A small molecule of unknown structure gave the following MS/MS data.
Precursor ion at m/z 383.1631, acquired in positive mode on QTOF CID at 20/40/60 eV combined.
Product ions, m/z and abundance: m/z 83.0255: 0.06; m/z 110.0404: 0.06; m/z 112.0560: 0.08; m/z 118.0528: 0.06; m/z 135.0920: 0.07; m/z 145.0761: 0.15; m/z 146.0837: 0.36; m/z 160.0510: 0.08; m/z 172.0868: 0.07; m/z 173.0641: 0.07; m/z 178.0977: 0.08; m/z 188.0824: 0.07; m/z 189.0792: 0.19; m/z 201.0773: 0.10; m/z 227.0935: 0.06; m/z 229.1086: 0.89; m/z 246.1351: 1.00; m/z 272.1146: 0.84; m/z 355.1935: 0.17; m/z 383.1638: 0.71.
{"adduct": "[M+H]+", "neutral_mass": "382.1554", "precursor_ion": "C19H20FN6O2+", "fragments": "272.1146 C13H14N5O2+; 246.1351 C12H16N5O+; 229.1086 C12H13N4O+", "formula": "C19H19FN6O2", "rdbe": "13", "groups": "aniline nitrogen, urea, benzene ring, pyridine, pyrrolidine, aryl fluoride", "smiles": "c1cc(NC(=O)NC2CCN(c3ncccc3-c3nc(C)no3)C2)ccc1F"}
